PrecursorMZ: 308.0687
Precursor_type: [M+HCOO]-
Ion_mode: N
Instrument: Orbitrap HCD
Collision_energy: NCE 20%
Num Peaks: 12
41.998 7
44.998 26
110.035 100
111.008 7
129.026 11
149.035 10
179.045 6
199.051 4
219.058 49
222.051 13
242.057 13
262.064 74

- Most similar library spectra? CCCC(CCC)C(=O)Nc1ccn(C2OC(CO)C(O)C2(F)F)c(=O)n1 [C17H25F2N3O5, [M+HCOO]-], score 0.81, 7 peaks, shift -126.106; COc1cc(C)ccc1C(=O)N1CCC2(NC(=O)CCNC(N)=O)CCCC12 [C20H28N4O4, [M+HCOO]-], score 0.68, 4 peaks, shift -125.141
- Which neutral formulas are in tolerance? C8H9N9S (+1.3 ppm), C13H14NO3P (-2.4 ppm), C15H9N3O2 (+3.9 ppm), C9H11F2N3O4 (-4.8 ppm); 15 CHNOPSFCl formulas within 5 ppm
- Determine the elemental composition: C9H11F2N3O4
- Formula, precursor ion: C10H12F2N3O6-
- Give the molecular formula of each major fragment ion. 262.064 C9H10F2N3O4-; 242.057 C9H9FN3O4-; 222.051 C9H8N3O4-; 219.058 C8H9F2N2O3-; 149.035 C7H5N2O2-; 129.026 C5H3F2N2-; 111.008 C5H3O3-; 110.035 C4H4N3O-
- Motif-indicating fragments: 41.998 = cyanate
- Structure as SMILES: Nc1ccn(C2OC(CO)C(O)C2(F)F)c(=O)n1
- State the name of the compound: gemcitabine
- source_family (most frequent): Trichocomaceae
